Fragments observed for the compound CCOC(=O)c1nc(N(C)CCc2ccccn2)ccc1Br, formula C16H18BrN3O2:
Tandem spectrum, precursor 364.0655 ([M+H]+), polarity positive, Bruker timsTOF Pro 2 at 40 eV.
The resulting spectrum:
mass/charge: 78.0345 106.0656 184.9712 196.9714 210.1030 212.9665 224.9663 242.9767 263.0187 271.0082
Intensity: 5 100 39 4 12 11 2 12 4 11
Collision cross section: 172.3
